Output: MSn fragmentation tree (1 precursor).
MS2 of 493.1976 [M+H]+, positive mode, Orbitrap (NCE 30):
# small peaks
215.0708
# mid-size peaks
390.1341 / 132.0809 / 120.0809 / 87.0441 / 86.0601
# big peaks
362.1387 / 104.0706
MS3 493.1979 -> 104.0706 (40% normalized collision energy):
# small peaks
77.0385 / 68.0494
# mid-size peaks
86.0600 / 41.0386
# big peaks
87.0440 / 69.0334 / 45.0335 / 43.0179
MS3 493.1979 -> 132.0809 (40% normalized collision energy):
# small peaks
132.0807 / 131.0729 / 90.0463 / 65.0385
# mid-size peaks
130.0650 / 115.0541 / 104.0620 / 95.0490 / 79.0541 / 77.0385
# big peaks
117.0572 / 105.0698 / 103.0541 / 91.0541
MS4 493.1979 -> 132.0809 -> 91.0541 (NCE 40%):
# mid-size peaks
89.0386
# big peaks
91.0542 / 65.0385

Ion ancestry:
C27H29N2O7+ -(C23H19NO5)-> C4H10NO2+
C27H29N2O7+ -(C18H19NO7)-> C9H10N+ -(C2H3N)-> C7H7+
formula	C27H28N2O7
smiles	O=C(O)CCCNC(=O)C(Cc1ccccc1)NC(=O)COc1ccc2c3c(c(=O)oc2c1)CCC3
